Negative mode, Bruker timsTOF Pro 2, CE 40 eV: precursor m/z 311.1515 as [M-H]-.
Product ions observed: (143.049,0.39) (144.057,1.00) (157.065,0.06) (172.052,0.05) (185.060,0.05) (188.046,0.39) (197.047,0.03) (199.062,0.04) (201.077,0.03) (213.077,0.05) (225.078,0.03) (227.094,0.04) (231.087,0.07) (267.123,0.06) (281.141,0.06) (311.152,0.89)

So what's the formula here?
C17H20N4O2
Proposed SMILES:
O=C(c1cccc(-c2ncn[nH]2)c1)N1CCOC2(CCCC2)C1
